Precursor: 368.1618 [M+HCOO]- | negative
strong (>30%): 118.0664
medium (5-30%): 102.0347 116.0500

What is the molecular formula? C19H21N3O2. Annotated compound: 3-[(3-cyanophenyl)methyl]-1-(2-ethoxy-2-phenylethyl)urea. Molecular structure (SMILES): CCOC(CNC(=O)NCc1cccc(C#N)c1)c1ccccc1. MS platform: Bruker timsTOF Pro 2. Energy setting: 60 eV. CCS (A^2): 192.9.
